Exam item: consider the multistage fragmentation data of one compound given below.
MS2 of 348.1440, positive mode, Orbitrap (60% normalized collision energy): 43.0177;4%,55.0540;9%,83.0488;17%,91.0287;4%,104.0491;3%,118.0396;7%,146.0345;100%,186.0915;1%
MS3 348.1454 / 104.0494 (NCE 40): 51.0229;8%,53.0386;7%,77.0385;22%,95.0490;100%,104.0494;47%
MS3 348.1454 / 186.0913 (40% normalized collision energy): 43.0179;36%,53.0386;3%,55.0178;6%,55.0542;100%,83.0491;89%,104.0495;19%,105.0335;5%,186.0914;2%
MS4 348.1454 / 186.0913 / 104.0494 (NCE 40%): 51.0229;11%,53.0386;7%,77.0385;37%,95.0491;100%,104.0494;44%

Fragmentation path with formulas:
C19H18N5O2+, minus C7H6N4O gives C12H12NO+
Note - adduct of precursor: [M+H]+
Give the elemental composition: C19H17N5O2
Elucidated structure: Cc1oc(-c2ccccc2)nc1CCNC(=O)c1cnn2ccncc12
